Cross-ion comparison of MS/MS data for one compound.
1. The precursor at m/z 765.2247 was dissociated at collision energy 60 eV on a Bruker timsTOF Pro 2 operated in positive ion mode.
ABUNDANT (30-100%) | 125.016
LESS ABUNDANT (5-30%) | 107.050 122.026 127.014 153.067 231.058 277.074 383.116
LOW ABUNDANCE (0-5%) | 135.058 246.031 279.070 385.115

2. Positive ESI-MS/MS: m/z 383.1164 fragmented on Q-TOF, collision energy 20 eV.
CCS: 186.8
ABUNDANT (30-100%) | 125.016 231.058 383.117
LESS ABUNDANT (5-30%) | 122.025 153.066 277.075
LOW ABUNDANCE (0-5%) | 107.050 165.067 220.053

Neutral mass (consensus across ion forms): 382.1087 from 765.2247 as [2M+H]+, 382.1091 from 383.1164 as [M+H]+
{"formula": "C21H19ClN2O3", "fragments": "from the [M+H]+ precursor, 277.075 C14H14ClN2O2+, 165.067 C8H9N2O2+, 153.066 C7H9N2O2+, 125.016 C7H6Cl+, 122.025 C6H4NO2+", "smiles": "CN(Cc1ccc(O)cc1)C(=O)c1ccc(=O)n(Cc2ccccc2Cl)c1", "name": "1-[(2-chlorophenyl)methyl]-N-[(4-hydroxyphenyl)methyl]-N-methyl-6-oxo-1,6-dihydropyridine-3-carboxamide"}
